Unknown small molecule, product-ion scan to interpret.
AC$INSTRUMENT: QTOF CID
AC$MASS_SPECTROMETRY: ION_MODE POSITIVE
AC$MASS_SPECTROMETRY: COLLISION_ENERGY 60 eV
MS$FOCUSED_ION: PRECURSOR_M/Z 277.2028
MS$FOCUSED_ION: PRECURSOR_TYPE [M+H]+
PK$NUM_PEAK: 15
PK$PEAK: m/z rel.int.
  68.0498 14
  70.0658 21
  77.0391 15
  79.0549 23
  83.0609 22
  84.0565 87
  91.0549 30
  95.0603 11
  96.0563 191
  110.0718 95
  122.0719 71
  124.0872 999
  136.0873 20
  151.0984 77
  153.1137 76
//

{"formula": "C15H24N4O", "name": "rac-5-methyl-3-{1-[(1R,2R)-2-(2-methylpropyl)cyclopropanecarbonyl]pyrrolidin-3-yl}-1H-1,2,4-triazole", "smiles": "Cc1nc(C2CCN(C(=O)C3CC3CC(C)C)C2)n[nH]1"}
